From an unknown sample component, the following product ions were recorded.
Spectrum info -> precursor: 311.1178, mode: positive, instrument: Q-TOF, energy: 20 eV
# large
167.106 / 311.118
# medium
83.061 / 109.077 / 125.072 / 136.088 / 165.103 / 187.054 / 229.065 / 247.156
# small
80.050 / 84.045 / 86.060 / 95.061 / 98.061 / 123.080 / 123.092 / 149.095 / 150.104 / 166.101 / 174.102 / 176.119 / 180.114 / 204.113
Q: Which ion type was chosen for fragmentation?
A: [M+H]+
Q: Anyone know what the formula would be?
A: C13H18N4O3S
Q: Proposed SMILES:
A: Cn1cc(C2CN(S(=O)(=O)CC3(C#N)CC3)CCO2)cn1
